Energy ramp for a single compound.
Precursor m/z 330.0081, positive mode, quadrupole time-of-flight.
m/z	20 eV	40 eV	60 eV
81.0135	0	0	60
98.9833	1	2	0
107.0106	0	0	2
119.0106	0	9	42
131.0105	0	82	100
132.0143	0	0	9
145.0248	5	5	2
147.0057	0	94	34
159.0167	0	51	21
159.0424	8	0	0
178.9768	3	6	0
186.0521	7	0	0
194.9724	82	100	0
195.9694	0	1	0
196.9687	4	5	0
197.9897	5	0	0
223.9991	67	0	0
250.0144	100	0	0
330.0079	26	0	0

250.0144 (C9H7F3NO2S+) dominates at low energy and 131.0105 (C6H2F3+) at high energy.
ADDUCT	[M+H]+
FRAGMENTS	250.0144 C9H7F3NO2S+, 223.9991 C7H5F3NO2S+, 194.9724 C6H2F3O2S+, 131.0105 C6H2F3+
FORMULA	C10H10F3NO4S2
SMILES	O=S(=O)(c1ccc(F)c(F)c1F)N1CC(S(C)(=O)=O)C1
NAME	3-methanesulfonyl-1-(2,3,4-trifluorobenzenesulfonyl)azetidine
